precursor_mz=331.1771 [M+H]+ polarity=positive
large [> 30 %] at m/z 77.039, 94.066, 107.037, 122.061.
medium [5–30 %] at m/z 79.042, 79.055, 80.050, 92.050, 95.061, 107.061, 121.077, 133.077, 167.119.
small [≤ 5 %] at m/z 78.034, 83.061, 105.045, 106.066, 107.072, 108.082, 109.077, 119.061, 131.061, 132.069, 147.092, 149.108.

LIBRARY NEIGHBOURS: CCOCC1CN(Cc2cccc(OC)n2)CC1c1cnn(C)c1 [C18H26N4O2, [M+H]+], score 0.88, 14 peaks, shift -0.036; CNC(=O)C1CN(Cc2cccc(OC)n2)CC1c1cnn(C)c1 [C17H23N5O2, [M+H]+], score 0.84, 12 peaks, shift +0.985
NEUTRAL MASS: 330.1692
FORMULA: C17H22N4O3
PRECURSOR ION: C17H23N4O3+
FRAGMENTS: 122.061 C7H8NO+, 94.066 C6H8N+, 77.039 C6H5+
SMILES: COc1cccc(CNC(=O)C2CCCOC2c2ccnn2C)n1
INSTRUMENT: Bruker timsTOF Pro 2
COLLISION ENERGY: 60 eV
CCS: 169.4
